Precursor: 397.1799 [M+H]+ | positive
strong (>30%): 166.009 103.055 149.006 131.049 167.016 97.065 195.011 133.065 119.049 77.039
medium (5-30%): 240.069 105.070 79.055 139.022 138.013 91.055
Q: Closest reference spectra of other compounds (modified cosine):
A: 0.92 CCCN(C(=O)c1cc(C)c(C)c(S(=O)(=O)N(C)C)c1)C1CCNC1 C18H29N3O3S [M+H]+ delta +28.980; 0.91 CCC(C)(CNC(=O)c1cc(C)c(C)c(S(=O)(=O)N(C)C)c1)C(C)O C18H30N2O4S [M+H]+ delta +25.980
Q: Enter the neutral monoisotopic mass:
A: 396.1719
Q: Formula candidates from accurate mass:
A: C19H28N2O5S (+1.8 ppm), C21H25N4O2P (+2.8 ppm), C10H27F3N8OS2 (+6.3 ppm); 107 CHNOPSFCl formulas within 10 ppm
Q: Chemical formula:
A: C19H28N2O5S
Q: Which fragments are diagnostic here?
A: 77.039 = phenyl
Q: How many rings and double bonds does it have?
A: 7
Q: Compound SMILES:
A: Cc1cc(C(=O)N2CCOC3(CCCOC3)C2)cc(S(=O)(=O)N(C)C)c1C
Q: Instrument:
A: Bruker timsTOF Pro 2
Q: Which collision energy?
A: 60 eV
Q: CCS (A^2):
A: 192.7
